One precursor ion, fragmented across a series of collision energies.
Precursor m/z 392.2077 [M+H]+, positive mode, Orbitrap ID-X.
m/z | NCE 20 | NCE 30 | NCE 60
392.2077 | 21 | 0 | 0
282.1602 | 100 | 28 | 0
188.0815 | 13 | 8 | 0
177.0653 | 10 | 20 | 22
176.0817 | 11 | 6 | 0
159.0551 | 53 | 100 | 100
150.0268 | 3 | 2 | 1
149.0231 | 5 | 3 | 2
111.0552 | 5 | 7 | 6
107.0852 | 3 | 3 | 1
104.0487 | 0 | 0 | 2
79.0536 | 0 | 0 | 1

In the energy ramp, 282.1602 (C17H20N3O+) starts as the base peak and 159.0551 (C9H7N2O+) ends as it.
Major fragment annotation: 282.1602 C17H20N3O+, 188.0815 C10H10N3O+, 176.0817 C9H10N3O+, 159.0551 C9H7N2O+
Give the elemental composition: C22H25N5O2
What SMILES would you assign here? Cc1cnc(OCC23CCCC2CN(C(=O)c2nn(C)c4ccccc24)C3)nc1
